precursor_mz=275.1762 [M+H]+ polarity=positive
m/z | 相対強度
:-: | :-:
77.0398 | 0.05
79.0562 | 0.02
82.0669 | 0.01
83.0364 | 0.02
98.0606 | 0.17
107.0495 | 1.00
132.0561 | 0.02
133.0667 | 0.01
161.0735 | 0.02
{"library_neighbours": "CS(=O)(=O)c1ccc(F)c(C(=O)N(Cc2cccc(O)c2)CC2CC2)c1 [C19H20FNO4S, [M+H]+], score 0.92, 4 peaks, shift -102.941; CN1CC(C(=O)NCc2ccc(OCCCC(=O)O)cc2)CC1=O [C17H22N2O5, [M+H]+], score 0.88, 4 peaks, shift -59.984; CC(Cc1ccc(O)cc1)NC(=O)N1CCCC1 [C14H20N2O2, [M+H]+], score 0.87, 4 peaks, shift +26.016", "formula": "C16H22N2O2", "fragments": "107.0495 C7H7O+, 98.0606 C5H8NO+, 77.0398 C6H5+", "diagnostic_ions": "107.0495 = hydroxybenzyl, 77.0398 = phenyl", "rdbe": "7", "smiles": "CCc1ncc(CNCc2ccc(OC(C)C)cc2)o1", "instrument": "Bruker timsTOF Pro 2", "collision_energy": "40 eV", "ccs": "164.8"}
